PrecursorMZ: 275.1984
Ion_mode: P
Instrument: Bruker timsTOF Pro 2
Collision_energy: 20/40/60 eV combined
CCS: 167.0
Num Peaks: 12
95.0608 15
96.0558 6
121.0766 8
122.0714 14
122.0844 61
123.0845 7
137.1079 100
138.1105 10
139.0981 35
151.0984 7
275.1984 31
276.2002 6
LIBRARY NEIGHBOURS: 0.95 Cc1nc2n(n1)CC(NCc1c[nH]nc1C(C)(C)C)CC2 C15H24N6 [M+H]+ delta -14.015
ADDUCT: [M+H]+
CANDIDATE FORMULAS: C16H25F3 (+1.1 ppm), C14H22N6 (+1.9 ppm), C13H26N2O4 (+6.8 ppm); 6 CHNOPSFCl formulas within 10 ppm
FORMULA: C14H22N6
FRAGMENTS: 139.0981 C6H11N4+; 137.1079 C8H13N2+; 122.0844 C7H10N2+; 122.0714 C6H8N3+; 95.0608 C5H7N2+
SMILES: c1(CNC2CCc3ncnn3C2)c[nH]nc1C(C)(C)C
NAME: N-[(3-tert-butyl-1H-pyrazol-4-yl)methyl]-5H,6H,7H,8H-[1,2,4]triazolo[1,5-a]pyridin-6-amine
